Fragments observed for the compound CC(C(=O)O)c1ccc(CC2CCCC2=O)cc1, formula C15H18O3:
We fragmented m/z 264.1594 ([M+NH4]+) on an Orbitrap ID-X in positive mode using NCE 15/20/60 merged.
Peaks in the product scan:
91.054 26
107.049 50
117.070 307
118.077 34
119.085 20
155.085 26
173.096 20
183.117 28
201.128 999
247.133 20
264.160 69
